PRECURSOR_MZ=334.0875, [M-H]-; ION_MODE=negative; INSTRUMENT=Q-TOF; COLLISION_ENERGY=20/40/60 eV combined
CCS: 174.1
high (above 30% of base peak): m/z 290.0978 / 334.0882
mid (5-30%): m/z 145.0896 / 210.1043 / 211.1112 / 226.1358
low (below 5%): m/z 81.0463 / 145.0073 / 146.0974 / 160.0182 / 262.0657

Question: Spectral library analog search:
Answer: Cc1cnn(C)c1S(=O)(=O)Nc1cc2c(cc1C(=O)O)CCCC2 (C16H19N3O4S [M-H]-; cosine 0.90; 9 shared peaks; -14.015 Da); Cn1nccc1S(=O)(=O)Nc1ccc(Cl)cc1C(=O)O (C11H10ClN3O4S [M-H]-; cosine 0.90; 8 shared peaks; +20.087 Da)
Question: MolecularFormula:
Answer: C15H17N3O4S
Question: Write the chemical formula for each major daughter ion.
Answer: 290.0978 C14H16N3O2S-, 145.0896 C10H11N-
Question: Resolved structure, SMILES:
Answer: Cn1nccc1S(=O)(=O)Nc1cc2c(cc1C(=O)O)CCCC2
